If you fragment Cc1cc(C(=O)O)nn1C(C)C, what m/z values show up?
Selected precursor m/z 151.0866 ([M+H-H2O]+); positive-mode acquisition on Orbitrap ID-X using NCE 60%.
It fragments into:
41.039 / 16
43.054 / 7
53.002 / 17
53.039 / 62
54.034 / 100
109.040 / 30
